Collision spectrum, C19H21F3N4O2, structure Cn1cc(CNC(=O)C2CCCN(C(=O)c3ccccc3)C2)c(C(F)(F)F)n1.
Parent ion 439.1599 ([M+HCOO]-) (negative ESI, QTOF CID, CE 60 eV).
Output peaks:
Dominant [30-100%]: 149.0329 [C5H4F3N2-]
Intermediate [5-30%]: 106.0035, 109.0203 [C5H2FN2-], 120.0450 [C7H6NO-], 146.0609 [C9H8NO-], 188.1085 [C12H14NO-], 204.0395 [C7H5F3N3O-]
Minor [0-5%]: 134.0082, 144.0446 [C9H6NO-], 178.0586 [C6H7F3N3-], 260.1039
